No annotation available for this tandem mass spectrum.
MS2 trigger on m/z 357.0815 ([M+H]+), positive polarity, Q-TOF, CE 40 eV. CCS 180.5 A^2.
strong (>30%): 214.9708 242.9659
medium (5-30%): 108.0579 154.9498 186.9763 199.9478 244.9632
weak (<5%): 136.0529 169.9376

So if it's [M+H]+, the molecule itself is 357.0815 - 1.0073 = 356.0742 Da.
The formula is C15H21BrN2O3 (+1.9 ppm, RDBE 6).
Annotated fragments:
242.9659 C9H8BrO3+, loss of C6H14N2
214.9708 C8H8BrO2+, loss of C7H14N2O
199.9478 C7H5BrO2+, loss of C8H17N2O
186.9763 C7H8BrO+, loss of C8H14N2O2
154.9498 C6H4Br+, loss of C9H18N2O3
108.0579 C7H8O+, loss of C8H14BrN2O2
Identified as CNC1CCN(C(=O)c2cc(OC)c(Br)c(OC)c2)CC1 (molecular formula C15H21BrN2O3).
